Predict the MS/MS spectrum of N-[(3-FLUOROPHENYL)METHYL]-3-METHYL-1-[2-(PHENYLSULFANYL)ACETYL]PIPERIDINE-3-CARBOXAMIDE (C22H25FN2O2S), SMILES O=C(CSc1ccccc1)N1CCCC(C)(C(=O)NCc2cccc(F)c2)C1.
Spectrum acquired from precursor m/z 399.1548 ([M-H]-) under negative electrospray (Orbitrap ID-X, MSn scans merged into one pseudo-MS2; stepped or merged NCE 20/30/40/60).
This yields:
41.9984(3%)
71.9674(3%)
75.0240(8%)
95.0302(23%)
109.0116(6%)
149.0064(2%)
180.0828(41%)
249.1406(100%)
